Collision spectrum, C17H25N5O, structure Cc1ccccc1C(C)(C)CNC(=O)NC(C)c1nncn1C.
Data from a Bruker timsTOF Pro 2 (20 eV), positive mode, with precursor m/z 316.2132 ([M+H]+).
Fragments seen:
large [>30%]	127.0986, 153.0779
medium [5-30%]	84.0559, 147.1172, 164.1442, 316.2130
small [<5%]	110.0718
Ion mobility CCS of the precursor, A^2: 170.4
